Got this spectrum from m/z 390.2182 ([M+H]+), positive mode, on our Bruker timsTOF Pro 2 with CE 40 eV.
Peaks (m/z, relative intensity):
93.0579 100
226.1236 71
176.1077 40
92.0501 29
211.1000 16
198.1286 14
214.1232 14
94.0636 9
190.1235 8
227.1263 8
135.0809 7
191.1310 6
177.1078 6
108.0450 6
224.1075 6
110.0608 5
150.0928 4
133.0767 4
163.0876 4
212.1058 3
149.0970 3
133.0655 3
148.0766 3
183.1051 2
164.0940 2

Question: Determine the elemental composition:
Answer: C24H27N3O2
Question: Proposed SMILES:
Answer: Cc1cc(CNC2CCOC2c2cccnc2)cc(C)c1OCc1ccccn1
Question: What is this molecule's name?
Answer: (2R,3S)-N-({3,5-dimethyl-4-[(pyridin-2-yl)methoxy]phenyl}methyl)-2-(pyridin-3-yl)oxolan-3-amine
